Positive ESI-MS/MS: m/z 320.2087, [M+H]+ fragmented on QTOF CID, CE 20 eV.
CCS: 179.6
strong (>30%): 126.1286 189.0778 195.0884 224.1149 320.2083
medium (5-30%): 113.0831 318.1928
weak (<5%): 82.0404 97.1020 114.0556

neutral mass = 319.2008
candidate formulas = C13H26FN5O3 (-1.7 ppm), C16H25N5O2 (+1.9 ppm), C11H23F2N9 (-9.5 ppm); 11 CHNOPSFCl formulas within 10 ppm
formula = C16H25N5O2
fragments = 224.1149 C9H14N5O2+, 195.0884 C8H11N4O2+, 189.0778 C9H9N4O+, 126.1286 C8H16N+, 113.0831 C4H9N4+
rdbe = 7
smiles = CC1CCC(N2CC(C(=O)N(C)Cc3nnc[nH]3)CC2=O)CC1
